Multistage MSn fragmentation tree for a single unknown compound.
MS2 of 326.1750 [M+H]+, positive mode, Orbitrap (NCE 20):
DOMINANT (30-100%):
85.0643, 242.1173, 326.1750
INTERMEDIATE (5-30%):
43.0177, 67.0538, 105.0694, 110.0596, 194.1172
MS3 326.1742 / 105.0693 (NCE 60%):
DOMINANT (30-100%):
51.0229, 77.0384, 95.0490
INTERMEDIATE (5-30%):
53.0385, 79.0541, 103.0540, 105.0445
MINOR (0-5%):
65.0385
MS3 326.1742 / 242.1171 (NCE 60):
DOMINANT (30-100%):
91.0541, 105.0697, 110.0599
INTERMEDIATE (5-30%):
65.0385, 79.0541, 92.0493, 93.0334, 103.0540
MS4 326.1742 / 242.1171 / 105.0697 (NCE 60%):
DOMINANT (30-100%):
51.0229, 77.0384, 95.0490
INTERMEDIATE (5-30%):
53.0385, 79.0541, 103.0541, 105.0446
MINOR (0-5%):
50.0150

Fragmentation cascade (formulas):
C20H24NO3+, minus C12H15NO3 gives C8H9+
C20H24NO3+, minus C5H8O gives C15H16NO2+, minus C7H7NO2 gives C8H9+
formula	C20H23NO3
smiles	O=C(CCc1ccccc1)Nc1ccc(OCC2CCCO2)cc1
